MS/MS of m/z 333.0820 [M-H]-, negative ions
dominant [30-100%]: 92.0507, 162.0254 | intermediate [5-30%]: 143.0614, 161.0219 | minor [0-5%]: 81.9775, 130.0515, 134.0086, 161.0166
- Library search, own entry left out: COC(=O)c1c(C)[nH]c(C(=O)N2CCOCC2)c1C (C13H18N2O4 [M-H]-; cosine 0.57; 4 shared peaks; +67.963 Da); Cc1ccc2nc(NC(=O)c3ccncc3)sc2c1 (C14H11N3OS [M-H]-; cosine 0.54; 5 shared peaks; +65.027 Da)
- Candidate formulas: C18H14N4OS (+1.3 ppm), C11H11FN10S (+5.9 ppm), C11H23FO6S2 (-8.2 ppm); 91 CHNOPSFCl formulas within 10 ppm
- Elemental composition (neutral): C18H14N4OS
- Which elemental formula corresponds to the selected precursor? C18H13N4OS-
- Unsaturation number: 14
- Inferred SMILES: N#Cc1c(NC(=O)c2ccn(-c3ccccc3)n2)sc2c1CCC2
- Instrument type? Bruker timsTOF Pro 2
- Energy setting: 60 eV
- Collision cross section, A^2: 187.9
